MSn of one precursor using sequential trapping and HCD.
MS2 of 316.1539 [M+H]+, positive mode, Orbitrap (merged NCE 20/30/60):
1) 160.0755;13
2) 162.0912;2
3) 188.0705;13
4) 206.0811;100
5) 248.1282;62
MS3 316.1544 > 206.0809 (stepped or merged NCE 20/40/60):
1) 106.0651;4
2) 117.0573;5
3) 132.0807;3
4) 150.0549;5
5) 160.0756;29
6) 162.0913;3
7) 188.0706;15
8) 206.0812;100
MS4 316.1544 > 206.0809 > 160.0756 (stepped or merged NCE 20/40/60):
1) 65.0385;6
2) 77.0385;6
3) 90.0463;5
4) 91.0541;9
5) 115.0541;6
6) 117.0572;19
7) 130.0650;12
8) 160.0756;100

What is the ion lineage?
C18H22NO4+ -(C7H10O)-> C11H12NO3+ -(CH2O2)-> C10H10NO+
- Molecular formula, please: C18H21NO4
- Structure, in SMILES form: CC1=C(C(=O)OC(C)C)C(c2ccco2)C2=C(CCCC2=O)N1
- Library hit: propan-2-yl 4-(furan-2-yl)-2-methyl-5-oxo-1,4,5,6,7,8-hexahydroquinoline-3-carboxylate
